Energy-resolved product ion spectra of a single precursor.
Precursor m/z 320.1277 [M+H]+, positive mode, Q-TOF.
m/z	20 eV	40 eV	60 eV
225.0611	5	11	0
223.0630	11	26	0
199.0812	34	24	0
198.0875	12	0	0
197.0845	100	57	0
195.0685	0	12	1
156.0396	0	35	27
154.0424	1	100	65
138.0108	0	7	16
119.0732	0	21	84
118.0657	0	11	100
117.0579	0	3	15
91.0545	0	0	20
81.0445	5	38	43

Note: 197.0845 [C10H14ClN2+] is the top peak at low CE, replaced by 118.0657 [C8H8N+] once the energy is high.
FRAGMENTS	223.0630 C11H12ClN2O+; 197.0845 C10H14ClN2+; 195.0685 C10H12ClN2+; 154.0424 C8H9ClN+; 138.0108 C7H5ClN+; 119.0732 C8H9N+; 118.0657 C8H8N+; 117.0579 C8H7N+
FORMULA	C15H18ClN5O
SMILES	O=C(NCc1cc[nH]n1)N1CCN(c2ccccc2Cl)CC1
